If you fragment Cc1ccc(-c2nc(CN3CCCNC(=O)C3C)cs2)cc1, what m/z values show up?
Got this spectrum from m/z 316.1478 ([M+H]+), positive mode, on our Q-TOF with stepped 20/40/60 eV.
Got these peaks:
118.0657 23
188.0535 100 [C11H10NS+]
205.0803 10 [C11H13N2S+]
217.0803 15 [C12H13N2S+]
231.0958 26 [C13H15N2S+]
245.1113 10 [C14H17N2S+]
288.1533 34 [C16H22N3S+]
316.1484 12 [C17H22N3OS+]
Collision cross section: 172.6
